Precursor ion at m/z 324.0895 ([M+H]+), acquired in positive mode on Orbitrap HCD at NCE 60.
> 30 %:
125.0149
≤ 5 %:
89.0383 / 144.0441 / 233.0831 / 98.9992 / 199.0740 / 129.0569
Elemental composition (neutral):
C18H14ClN3O
Suggested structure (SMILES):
Cc1nnc(-c2cc3ccccc3n2Cc2ccccc2Cl)o1
